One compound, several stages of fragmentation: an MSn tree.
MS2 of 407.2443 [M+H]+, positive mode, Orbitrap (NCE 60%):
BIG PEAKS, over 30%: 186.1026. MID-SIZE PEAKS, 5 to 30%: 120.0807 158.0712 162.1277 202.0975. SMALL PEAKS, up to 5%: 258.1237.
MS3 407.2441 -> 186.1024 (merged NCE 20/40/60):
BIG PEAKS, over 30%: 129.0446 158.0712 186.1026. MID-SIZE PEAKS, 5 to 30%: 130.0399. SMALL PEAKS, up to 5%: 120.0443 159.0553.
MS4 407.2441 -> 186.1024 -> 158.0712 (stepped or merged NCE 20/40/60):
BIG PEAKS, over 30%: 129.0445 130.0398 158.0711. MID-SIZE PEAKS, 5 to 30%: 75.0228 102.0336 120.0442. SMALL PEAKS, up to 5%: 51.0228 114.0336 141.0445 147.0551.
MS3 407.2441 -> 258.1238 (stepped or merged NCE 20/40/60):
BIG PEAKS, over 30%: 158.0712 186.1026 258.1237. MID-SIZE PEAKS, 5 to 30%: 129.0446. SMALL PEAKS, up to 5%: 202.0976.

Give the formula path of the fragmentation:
C24H31N4O2+ -(C13H19NO2)-> C11H12N3+ -(C2H4)-> C9H8N3+
C24H31N4O2+ -(C10H15N)-> C14H16N3O2+
Q: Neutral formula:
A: C24H30N4O2
Q: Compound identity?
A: ethyl 4-({3-[butyl(phenyl)amino]propyl}amino)quinazoline-2-carboxylate
Q: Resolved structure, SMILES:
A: CCCCN(CCCNc1nc(C(=O)OCC)nc2ccccc12)c1ccccc1
